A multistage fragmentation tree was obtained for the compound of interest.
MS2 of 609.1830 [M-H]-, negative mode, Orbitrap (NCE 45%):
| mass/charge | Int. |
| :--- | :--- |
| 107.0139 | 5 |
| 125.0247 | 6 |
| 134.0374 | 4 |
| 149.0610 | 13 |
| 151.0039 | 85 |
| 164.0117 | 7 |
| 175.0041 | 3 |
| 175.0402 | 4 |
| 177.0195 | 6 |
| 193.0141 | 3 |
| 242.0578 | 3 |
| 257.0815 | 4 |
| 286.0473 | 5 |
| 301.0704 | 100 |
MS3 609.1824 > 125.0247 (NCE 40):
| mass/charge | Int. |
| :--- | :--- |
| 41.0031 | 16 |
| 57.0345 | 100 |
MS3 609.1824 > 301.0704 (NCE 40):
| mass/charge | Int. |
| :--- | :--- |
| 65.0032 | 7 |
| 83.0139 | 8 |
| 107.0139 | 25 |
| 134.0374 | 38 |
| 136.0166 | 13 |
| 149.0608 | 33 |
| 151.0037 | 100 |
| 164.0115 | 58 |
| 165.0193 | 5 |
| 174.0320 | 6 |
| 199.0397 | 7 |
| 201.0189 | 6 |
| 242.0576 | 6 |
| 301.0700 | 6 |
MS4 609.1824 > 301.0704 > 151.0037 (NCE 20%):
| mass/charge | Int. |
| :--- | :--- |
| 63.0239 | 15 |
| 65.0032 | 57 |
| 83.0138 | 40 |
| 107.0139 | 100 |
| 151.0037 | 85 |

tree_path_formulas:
C28H33O15- -(C22H28O12)-> C6H5O3-
C28H33O15- -(C12H20O9)-> C16H13O6- -(C9H10O2)-> C7H3O4-
Formula: C28H34O15
Smiles: COc1cc(C2CC(=O)c3c(O)cc(OC4OC(CO)C(O)C(O)C4OC4OC(C)C(O)C(O)C4O)cc3O2)ccc1O
